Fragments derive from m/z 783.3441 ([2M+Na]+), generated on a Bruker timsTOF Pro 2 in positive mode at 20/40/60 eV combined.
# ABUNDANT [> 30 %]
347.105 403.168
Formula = C19H28N2O4S
Rdbe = 7
Groups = ester, sulfonamide, benzene ring, piperidine
Smiles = CC(C)(C)OC(=O)C1CCCN(S(=O)(=O)N2CCc3ccccc3C2)C1
Name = tert-butyl 1-(1,2,3,4-tetrahydroisoquinoline-2-sulfonyl)piperidine-3-carboxylate
